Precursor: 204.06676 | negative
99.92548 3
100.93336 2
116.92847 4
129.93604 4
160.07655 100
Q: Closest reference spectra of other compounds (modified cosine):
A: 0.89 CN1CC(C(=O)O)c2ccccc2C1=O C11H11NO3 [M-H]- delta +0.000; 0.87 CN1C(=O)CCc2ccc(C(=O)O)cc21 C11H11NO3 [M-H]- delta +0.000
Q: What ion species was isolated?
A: [M-H]-
Q: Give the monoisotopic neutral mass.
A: 205.0739
Q: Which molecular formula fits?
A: C11H11NO3
Q: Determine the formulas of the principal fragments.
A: 160.07655 C10H10NO-
Q: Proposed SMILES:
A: O=C(O)c1ccc(C(=O)NC2CC2)cc1
Q: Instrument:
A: Orbitrap ID-X
Q: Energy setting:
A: NCE 30
